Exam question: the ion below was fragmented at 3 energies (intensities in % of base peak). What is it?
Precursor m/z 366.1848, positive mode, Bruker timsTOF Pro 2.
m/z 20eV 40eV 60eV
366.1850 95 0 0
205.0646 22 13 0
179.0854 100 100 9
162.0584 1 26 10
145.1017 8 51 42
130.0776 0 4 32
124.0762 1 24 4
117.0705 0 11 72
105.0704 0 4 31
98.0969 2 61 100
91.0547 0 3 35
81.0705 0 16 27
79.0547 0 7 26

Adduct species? [M+H]+. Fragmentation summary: 162.0584 C6H12NO2S+; 145.1017 C11H13+; 130.0776 C10H10+; 124.0762 C7H10NO+; 117.0705 C9H9+; 105.0704 C8H9+; 98.0969 C6H12N+; 91.0547 C7H7+. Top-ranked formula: C18H27N3O3S. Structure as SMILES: NS(=O)(=O)CC1CCN(C(=O)NCC2CCCc3ccccc32)CC1.
